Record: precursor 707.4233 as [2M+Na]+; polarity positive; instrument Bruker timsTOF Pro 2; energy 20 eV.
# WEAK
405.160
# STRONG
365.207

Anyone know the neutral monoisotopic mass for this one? 342.2168
Formula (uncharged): C18H26N6O
For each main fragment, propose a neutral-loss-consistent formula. 365.207 C18H26N6NaO+
